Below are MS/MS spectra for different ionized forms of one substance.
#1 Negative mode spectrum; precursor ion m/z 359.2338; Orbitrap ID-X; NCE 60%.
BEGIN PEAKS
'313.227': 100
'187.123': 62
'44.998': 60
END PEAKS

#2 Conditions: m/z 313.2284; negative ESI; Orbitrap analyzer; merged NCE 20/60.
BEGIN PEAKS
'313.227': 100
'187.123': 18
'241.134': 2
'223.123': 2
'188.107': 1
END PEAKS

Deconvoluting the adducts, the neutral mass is 314.2356 from 359.2338 as [M+HCOO]-; 314.2357 from 313.2284 as [M-H]-.
Formula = C20H30N2O
Fragments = from the [M+HCOO]- precursor, 313.227 C20H29N2O-
Class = Organic nitrogen compounds > Organonitrogen compounds > N-arylamides
Smiles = CCCC(CCC)C(=O)Nc1c2c(nc3c1CCC3)CCCC2
Name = N-{1H,2H,3H,5H,6H,7H,8H-CYCLOPENTA[B]QUINOLIN-9-YL}-2-PROPYLPENTANAMIDE
